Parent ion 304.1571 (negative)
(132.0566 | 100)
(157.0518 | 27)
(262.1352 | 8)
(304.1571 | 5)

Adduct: [M-H]-
Formula: C18H19N5
Precursor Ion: C18H18N5-
Smiles: CC(C)c1ccc(C2N=C(N)Nc3nc4ccccc4n32)cc1
Instrument: Orbitrap ID-X
Collision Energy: NCE 30%
